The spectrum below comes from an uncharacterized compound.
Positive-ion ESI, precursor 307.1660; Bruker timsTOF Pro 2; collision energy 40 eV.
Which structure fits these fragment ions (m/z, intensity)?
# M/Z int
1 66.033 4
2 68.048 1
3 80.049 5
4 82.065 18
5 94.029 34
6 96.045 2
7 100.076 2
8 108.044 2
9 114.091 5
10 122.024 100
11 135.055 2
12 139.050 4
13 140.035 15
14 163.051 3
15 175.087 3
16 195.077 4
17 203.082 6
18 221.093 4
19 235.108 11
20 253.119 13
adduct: [M+H]+
formula: C16H22N2O4
groups: amide, alcohol, methoxy, pyridine, pyrrolidine
smiles: C1CC(Oc2cc(C(=O)N3CC(OC)CC3CO)ccn2)C1
name: [(2S,4R)-1-(2-cyclobutoxypyridine-4-carbonyl)-4-methoxypyrrolidin-2-yl]methanol
